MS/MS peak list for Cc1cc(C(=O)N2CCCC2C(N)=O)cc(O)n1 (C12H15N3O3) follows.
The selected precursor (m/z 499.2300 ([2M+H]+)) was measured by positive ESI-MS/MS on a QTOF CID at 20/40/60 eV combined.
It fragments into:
Peak: 108.044, Intensity: 25 [C6H6NO+]; Peak: 136.039, Intensity: 999 [C7H6NO2+]; Peak: 188.107, Intensity: 24; Peak: 205.098, Intensity: 978 [C11H13N2O2+]; Peak: 233.092, Intensity: 170 [C12H13N2O3+]; Peak: 250.120, Intensity: 859 [C12H16N3O3+]
CCS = 212.6
